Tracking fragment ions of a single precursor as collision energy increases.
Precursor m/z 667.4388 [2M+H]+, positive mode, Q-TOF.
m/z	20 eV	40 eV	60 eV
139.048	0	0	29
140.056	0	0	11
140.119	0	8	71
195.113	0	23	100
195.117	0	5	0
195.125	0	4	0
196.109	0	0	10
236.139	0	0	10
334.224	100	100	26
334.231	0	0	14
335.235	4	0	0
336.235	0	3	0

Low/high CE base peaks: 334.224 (C17H28N5O2+) / 195.113 (C10H15N2O2+).
Fragments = 334.224 C17H28N5O2+; 196.109 C9H14N3O2+; 195.113 C10H15N2O2+; 140.119 C7H14N3+
Formula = C17H27N5O2
Smiles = CC(C)(C)c1cc(NC(=O)CCCc2nc(C(C)(C)C)no2)[nH]n1
